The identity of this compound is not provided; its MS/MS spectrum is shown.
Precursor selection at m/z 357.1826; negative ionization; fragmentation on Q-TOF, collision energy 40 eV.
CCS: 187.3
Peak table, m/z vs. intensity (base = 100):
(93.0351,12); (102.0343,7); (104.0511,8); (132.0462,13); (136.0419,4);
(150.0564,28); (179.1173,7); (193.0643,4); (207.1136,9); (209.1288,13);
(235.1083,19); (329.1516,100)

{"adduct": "[M-H]-", "formula": "C20H26N2O4", "smiles": "CCOc1ccccc1C(=O)NCC(=O)NC1C2CCOC2C12CCC2", "name": "2-[(2-ethoxyphenyl)formamido]-N-{4-oxaspiro[bicyclo[3.2.0]heptane-6,1'-cyclobutan]-7-yl}acetamide"}
